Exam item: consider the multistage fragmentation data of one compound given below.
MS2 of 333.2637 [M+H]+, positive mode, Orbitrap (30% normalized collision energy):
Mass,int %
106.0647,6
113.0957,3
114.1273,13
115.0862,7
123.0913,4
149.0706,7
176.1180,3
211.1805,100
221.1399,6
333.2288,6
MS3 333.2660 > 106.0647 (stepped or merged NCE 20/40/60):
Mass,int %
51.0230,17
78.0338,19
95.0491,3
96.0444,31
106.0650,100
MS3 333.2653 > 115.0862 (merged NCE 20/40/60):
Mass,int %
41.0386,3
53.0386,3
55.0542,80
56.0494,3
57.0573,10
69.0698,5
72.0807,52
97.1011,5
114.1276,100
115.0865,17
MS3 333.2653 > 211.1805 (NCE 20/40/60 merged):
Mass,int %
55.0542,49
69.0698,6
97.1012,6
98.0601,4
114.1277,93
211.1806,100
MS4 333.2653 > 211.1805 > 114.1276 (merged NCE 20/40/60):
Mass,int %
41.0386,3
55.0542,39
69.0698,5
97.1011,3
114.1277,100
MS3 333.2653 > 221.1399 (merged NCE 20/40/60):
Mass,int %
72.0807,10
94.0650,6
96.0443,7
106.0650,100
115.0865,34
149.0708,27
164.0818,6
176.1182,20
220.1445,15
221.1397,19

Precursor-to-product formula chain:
C19H33N4O+ -(C12H25N3O)-> C7H8N+
C19H33N4O+ -(C14H22N2)-> C5H11N2O+
C19H33N4O+ -(C7H10N2)-> C12H23N2O+ -(C5H7NO)-> C7H16N+
C19H33N4O+ -(C8H16)-> C11H17N4O+
{"formula": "C19H32N4O", "smiles": "C(NC(=O)NCCc1ccccn1)C(C)(C)N1CC(C)CC(C)C1"}
